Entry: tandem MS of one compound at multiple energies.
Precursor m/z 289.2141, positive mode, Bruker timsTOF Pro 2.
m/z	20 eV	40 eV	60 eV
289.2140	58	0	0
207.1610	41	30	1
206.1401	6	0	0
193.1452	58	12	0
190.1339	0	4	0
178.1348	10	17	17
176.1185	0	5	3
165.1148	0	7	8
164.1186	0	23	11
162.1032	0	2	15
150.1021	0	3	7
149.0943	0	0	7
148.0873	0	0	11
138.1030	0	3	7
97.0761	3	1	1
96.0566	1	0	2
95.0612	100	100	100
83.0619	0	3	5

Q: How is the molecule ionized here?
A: [M+H]+
Q: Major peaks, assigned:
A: 207.1610 C11H19N4+; 193.1452 C10H17N4+; 178.1348 C10H16N3+; 164.1186 C9H14N3+; 162.1032 C9H12N3+; 148.0873 C8H10N3+; 95.0612 C5H7N2+
Q: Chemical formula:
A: C15H24N6
Q: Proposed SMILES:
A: CC(C)c1nc(C2CCCCN2Cc2cncn2C)n[nH]1
Q: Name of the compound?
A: 1-[(1-methyl-1H-imidazol-5-yl)methyl]-2-[5-(propan-2-yl)-1H-1,2,4-triazol-3-yl]piperidine
